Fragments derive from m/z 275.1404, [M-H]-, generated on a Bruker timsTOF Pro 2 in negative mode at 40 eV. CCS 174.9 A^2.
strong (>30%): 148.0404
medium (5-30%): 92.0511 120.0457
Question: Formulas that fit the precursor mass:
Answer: C15H20N2O3 (+1.0 ppm), C12H21FN2O4 (-3.1 ppm), C14H25ClO3 (-5.6 ppm), C15H20F4 (-8.8 ppm), C13H19F3N2O (+9.9 ppm); 14 CHNOPSFCl formulas within 10 ppm
Question: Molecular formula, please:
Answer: C15H20N2O3
Question: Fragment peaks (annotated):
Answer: 148.0404 C8H6NO2-, 120.0457 C7H6NO-, 92.0511 C6H6N-
Question: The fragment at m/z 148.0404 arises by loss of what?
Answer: C7H13NO
Question: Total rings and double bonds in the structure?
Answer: 7
Question: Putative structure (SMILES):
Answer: c1(NC(=O)C2CCC(=O)N2)ccc(OC(C)C)c(C)c1
Question: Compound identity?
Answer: N-[3-methyl-4-(propan-2-yloxy)phenyl]-5-oxopyrrolidine-2-carboxamide
